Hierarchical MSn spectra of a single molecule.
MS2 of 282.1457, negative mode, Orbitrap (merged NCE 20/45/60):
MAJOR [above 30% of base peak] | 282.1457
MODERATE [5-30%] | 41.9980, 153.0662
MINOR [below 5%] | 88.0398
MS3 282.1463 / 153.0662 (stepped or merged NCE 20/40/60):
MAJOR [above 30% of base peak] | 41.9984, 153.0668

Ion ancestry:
C13H20N3O4-, minus C6H11NO2 gives C7H9N2O2-
1. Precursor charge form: [M-H]-
2. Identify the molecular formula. C13H21N3O4
3. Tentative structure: COCC(=O)NCCCN1C(=O)NC2(CCCC2)C1=O
